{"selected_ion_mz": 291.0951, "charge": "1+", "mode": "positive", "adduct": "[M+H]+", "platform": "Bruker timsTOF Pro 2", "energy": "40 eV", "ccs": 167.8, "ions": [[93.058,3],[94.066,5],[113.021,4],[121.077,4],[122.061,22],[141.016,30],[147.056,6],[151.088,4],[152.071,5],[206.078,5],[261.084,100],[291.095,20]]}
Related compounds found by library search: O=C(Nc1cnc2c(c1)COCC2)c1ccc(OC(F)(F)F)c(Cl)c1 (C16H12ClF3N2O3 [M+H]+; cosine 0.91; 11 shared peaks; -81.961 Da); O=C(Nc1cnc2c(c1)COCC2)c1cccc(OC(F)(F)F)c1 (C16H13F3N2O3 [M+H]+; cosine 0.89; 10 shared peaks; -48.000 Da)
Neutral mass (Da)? 290.0867
Which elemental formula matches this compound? C15H12F2N2O2
Give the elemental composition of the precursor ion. C15H13F2N2O2+
What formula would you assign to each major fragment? 261.084 C14H11F2N2O+, 141.016 C7H3F2O+, 113.021 C6H3F2+
Losses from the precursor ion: CH2O (formaldehyde) to 261.084
In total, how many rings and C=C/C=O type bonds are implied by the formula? 10
Molecular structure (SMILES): O=C(Nc1cnc2c(c1)COCC2)c1ccc(F)c(F)c1
Which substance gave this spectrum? 3,4-difluoro-N-{5H,7H,8H-pyrano[4,3-b]pyridin-3-yl}benzamide
